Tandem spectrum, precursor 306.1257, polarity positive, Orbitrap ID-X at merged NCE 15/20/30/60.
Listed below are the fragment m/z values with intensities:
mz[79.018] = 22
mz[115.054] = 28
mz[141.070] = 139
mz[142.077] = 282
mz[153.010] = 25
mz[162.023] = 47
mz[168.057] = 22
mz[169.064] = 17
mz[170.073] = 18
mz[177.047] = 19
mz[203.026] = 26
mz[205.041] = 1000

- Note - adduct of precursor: [M+H]+
- Uncharged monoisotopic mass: 305.1183
- Composition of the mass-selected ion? C17H21ClNO2+
- What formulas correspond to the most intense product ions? 205.041 C12H10ClO+; 162.023 C10H7Cl+; 142.077 C11H10+; 141.070 C11H9+
- Give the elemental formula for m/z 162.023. C10H7Cl+
- Interpret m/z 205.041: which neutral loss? C5H11NO
- From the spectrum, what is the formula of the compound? C17H20ClNO2
- RDB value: 8
- Substructure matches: secondary amine; benzene ring; furan; aryl chloride
- Identify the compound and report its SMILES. Cc1c(Cl)cccc1-c1ccc(CNCC2CCCO2)o1
- Identity: 1-[5-(3-chloro-2-methylphenyl)furan-2-yl]-N-(tetrahydrofuran-2-ylmethyl)methanamine
